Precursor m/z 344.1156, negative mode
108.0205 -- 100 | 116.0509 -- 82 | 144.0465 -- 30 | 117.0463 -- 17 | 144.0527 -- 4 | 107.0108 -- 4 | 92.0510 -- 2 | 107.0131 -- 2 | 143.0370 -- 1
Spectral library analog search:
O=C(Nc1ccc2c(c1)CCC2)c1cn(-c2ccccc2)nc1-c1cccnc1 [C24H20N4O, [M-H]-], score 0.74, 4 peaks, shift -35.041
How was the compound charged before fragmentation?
[M-H]-
What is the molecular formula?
C19H15N5O2
Product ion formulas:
144.0465 C9H6NO-, 116.0509 C8H6N-, 108.0205 C4H2N3O-
Double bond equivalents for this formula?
15
Which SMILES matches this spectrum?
O=C(Nc1cnn(Cc2ccncc2)c1)c1cc(O)nc2ccccc12
Which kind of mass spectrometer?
Bruker timsTOF Pro 2
CE:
60 eV
Collision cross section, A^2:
189.9
